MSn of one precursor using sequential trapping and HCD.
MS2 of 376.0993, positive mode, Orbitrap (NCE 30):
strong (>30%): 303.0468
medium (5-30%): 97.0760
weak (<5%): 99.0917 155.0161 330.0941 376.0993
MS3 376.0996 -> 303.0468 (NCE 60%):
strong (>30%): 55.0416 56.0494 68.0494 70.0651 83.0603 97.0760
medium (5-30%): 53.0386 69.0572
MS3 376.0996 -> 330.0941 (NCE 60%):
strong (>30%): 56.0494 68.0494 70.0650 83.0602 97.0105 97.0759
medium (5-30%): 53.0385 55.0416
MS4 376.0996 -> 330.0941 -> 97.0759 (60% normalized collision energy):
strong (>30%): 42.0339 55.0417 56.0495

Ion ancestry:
C14H22N3O5S2+ -(C3H7NO)-> C11H15N2O4S2+
C14H22N3O5S2+ -(CH2O2)-> C13H20N3O3S2+ -(C8H11NO3S2)-> C5H9N2+
Question: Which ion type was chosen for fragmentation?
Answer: [M+H]+
Question: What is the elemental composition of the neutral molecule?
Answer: C14H21N3O5S2
Question: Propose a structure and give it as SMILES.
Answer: Cc1sc(C(=O)O)cc1S(=O)(=O)N1CCN(CC(=O)NCC)CC1
